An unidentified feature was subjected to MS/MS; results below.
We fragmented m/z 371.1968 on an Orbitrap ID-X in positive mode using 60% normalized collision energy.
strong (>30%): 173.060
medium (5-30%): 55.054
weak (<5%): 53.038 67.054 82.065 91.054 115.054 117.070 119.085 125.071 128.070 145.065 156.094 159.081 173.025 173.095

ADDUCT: [M+H]+
FORMULA: C21H26N2O4
SMILES: C1(N(CC(=O)O)CC2CC2)CC(NC(=O)c2coc3cc(C)c(C)cc23)C1
